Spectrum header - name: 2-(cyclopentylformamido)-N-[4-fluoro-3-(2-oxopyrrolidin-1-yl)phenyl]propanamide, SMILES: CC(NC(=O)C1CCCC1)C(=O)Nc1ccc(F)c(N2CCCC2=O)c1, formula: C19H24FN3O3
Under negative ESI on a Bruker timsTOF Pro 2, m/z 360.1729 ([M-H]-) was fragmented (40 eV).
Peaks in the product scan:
abundant (>30%): 193.078 [C10H10FN2O-], 264.116 [C13H15FN3O2-]
less abundant (5-30%): 166.087 [C9H12NO2-], 173.073
low abundance (<5%): 143.061 [C9H7N2-], 175.068 [C10H8FN2-]
CCS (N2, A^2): 199.6
